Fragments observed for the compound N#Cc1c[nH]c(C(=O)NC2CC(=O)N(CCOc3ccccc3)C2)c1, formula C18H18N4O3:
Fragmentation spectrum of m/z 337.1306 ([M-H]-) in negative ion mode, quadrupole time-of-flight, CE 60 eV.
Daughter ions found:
134.0365 60 C6H4N3O-
116.0259 36 C6H2N3-
93.0353 80 C6H5O-
91.0306 999 C5H3N2-
